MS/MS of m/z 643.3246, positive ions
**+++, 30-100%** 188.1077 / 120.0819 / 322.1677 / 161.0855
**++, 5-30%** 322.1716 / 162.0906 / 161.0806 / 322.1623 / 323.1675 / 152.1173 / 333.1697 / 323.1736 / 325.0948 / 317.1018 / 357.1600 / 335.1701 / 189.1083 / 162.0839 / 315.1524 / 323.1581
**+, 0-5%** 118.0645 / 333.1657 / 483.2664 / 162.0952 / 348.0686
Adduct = [2M+H]+
Formula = C18H19N5O
Fragments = 322.1677 C18H20N5O+, 188.1077 C12H14NO+, 120.0819 C8H10N+
Rdbe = 12
Smiles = Cc1cc(C#N)nc(NC(C)c2ccc(NC(=O)C3CC3)cc2)n1
Instrument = Bruker timsTOF Pro 2
Collision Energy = 20/40/60 eV combined
Ccs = 247.0
